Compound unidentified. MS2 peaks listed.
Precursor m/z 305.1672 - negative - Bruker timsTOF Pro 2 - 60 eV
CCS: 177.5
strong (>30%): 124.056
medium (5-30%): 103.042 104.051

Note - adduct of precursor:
[M-H]-
Q: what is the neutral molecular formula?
C17H23FN2O2
In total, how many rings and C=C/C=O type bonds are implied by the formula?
7
Elucidated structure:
Cc1ccc(NC(=O)C2COCCN2C2CCCC2)cc1F
Best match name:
4-cyclopentyl-N-(3-fluoro-4-methylphenyl)morpholine-3-carboxamide
